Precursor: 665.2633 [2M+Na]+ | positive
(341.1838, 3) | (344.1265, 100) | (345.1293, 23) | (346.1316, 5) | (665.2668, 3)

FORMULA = C20H19NO3
INSTRUMENT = Bruker timsTOF Pro 2
COLLISION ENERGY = 20 eV
CCS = 256.5
